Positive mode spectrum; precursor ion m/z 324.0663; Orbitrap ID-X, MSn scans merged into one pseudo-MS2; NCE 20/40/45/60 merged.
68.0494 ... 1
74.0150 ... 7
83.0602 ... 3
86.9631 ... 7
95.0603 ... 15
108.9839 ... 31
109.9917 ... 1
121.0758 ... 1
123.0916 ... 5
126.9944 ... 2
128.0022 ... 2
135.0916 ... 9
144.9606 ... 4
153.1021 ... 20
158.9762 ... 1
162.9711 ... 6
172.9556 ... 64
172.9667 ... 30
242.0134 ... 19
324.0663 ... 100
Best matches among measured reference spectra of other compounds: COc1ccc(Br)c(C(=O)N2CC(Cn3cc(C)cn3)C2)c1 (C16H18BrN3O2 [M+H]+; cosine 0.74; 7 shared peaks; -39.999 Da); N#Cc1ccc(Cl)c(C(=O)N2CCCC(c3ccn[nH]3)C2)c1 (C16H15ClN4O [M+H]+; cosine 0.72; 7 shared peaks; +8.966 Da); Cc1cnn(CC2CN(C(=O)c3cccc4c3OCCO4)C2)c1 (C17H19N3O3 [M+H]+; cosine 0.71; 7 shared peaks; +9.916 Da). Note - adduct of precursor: [M+H]+. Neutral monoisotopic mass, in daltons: 323.0592. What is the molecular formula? C15H15Cl2N3O. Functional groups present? amide; benzene ring; pyrazole; aryl chloride. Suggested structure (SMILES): Cc1cnn(CC2CN(C(=O)c3cc(Cl)cc(Cl)c3)C2)c1. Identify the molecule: 1-{[1-(3,5-dichlorobenzoyl)azetidin-3-yl]methyl}-4-methyl-1H-pyrazole.
